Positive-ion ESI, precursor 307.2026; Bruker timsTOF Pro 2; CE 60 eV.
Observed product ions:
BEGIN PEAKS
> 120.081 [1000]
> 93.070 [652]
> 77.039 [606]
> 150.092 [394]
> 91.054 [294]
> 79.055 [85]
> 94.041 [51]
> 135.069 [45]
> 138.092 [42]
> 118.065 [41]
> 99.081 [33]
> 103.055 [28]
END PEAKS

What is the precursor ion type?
[M+H]+
Proposed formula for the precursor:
C17H27N2O3+
The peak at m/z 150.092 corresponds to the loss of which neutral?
C8H15NO2
Neutral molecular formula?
C17H26N2O3
Anyone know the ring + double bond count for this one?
6
functional_groups:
amide; methoxy; pyridine
Annotated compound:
N-[(4-methoxy-3,5-dimethylpyridin-2-yl)methyl]-N,2-dimethyloxane-3-carboxamide
Which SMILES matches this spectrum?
COc1c(C)cnc(CN(C)C(=O)C2CCCOC2C)c1C
